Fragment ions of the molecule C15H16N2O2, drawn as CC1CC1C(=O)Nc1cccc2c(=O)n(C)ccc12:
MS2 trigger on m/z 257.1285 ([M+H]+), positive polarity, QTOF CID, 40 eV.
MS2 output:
big peaks (>30%): 83.0501 [C5H7O+] 134.0606 175.0874 [C10H11N2O+] | mid-size peaks (5-30%): 106.0660 159.0690 [C10H9NO+] 160.0641 [C9H8N2O+] 173.0709 [C10H9N2O+] 174.0800 [C10H10N2O+] 201.0666 [C11H9N2O2+] | small peaks (<5%): 79.0550 118.0653 [C8H8N+] 130.0658 [C9H8N+] 132.0681 [C8H8N2+] 147.0688 176.0717 227.0827 [C13H11N2O2+]
